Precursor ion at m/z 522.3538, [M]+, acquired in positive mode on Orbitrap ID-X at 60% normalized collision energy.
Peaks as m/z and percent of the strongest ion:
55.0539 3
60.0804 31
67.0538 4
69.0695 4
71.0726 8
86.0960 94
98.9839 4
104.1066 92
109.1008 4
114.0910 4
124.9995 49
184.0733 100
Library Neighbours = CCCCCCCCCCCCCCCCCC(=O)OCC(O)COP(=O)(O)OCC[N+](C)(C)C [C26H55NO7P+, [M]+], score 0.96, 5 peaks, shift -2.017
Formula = C26H53NO7P+
Class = Lipids and lipid-like molecules / Glycerophospholipids
Smiles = CCCCCCCCC=CCCCCCCCC(=O)OCC(O)COP(=O)(O)OCC[N+](C)(C)C
Name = 1-Oleoylglycerophosphocholine
